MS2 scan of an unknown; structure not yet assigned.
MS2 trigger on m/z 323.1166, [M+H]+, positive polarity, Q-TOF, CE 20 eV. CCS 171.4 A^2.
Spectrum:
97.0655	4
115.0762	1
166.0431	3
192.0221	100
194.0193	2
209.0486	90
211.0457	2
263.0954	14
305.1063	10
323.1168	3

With [M+H]+ as the ion type, we get M = 323.1166 - 1.0073 = 322.1093.
Of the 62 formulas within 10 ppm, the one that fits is C16H19ClN2O3 (+2.8 ppm, RDBE 8).
Sub-formulas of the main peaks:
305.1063 C16H18ClN2O2+, loss of water (H2O)
263.0954 C14H16ClN2O+, loss of acetic acid (C2H4O2)
209.0486 C10H10ClN2O+, loss of C6H10O2
192.0221 C10H7ClNO+, loss of C6H13NO2
97.0655 C6H9O+, loss of C10H11ClN2O2
Pretty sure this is 3-[(3-chloro-1-methyl-1H-indol-2-yl)formamido]-3-methylpentanoic acid, C16H19ClN2O3, SMILES c1cccc2c(Cl)c(C(=O)NC(C)(CC)CC(=O)O)n(C)c12.
